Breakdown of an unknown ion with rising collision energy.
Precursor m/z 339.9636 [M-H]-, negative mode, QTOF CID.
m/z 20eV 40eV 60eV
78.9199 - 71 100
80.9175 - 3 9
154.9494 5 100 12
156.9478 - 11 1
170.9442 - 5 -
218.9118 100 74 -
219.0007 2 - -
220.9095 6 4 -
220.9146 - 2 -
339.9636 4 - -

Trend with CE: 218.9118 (C6H4BrO2S-) dominant early, 78.9199 (Br-) dominant late.
Which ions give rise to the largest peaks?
218.9118 C6H4BrO2S-, 154.9494 C6H4Br-, 78.9199 Br-
From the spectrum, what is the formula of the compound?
C13H12BrNO3S
2D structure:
Cc1ccc(NS(=O)(=O)c2ccc(Br)cc2)c(O)c1
